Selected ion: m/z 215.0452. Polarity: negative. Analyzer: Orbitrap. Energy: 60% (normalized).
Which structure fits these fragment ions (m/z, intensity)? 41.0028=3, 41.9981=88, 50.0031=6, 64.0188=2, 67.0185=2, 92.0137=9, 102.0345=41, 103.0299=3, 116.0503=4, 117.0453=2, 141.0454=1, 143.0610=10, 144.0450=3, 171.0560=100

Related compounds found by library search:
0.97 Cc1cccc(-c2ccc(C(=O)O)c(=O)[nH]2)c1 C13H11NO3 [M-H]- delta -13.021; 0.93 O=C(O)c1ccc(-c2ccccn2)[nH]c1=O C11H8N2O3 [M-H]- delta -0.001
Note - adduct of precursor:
[M-H]-
Suggest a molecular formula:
C11H8N2O3
Can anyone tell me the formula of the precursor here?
C11H7N2O3-
So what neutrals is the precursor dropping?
CO2 (carbon dioxide) to 171.0560
Candidate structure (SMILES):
O=C(O)c1ccc(-c2cccnc2)[nH]c1=O
